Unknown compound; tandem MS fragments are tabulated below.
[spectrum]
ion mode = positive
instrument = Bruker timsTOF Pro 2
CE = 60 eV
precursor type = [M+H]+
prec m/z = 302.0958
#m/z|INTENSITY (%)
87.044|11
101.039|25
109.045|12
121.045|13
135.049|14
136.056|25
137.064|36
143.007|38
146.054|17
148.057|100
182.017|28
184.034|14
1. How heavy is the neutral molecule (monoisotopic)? 301.0881
2. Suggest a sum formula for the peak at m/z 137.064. C8H8FN+
3. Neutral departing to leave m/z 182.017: C5H12O3
4. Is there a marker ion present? 109.045 = fluorobenzyl
5. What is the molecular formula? C14H17ClFNO3
6. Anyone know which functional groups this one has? carboxylic acid, tertiary amine, benzene ring, morpholine, aryl fluoride, aryl chloride
7. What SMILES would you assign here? O=C(O)CCCN1CCOC(c2ccc(F)c(Cl)c2)C1
8. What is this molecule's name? 4-[2-(3-chloro-4-fluorophenyl)morpholin-4-yl]butanoic acid
